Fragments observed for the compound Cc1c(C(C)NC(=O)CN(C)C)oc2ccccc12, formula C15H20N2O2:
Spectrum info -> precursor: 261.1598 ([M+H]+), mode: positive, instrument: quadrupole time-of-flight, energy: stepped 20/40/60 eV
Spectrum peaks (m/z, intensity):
159.081 : 100 (C11H11O+), 91.055 : 20 (C7H7+), 131.049 : 12 (C9H7O+), 144.058 : 11 (C10H8O+), 115.055 : 10 (C9H7+), 131.086 : 9 (C10H11+), 116.063 : 7 (C9H8+), 129.069 : 4 (C10H9+), 141.071 : 3 (C11H9+), 103.087 : 2 (C4H11N2O+)
Collision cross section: 170.0
